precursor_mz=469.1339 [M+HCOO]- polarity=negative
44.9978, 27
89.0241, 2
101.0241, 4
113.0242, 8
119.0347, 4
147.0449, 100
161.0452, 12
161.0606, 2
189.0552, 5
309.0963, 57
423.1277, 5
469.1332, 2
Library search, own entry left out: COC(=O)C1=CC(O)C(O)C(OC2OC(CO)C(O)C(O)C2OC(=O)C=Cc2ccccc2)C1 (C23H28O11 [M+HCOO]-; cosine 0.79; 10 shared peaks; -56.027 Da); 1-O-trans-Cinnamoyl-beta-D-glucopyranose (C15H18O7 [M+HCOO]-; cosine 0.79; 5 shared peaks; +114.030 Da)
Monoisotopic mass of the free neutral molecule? 424.1369
Formulas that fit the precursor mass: C10H30ClN8O2PS2 (-0.5 ppm), C20H24O10 (-2.9 ppm), C16H20F4N4O5 (-3.0 ppm), C12H25ClN10OS2 (+3.4 ppm), C15H21FN10S2 (-4.5 ppm); 118 CHNOPSFCl formulas within 5 ppm
What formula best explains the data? C20H24O10
Major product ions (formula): 309.0963 C15H17O7-, 161.0452 C6H9O5-, 147.0449 C9H7O2-, 113.0242 C5H5O3-, 44.9978 CHO2-
MS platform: Orbitrap ID-X
CE: NCE 15%
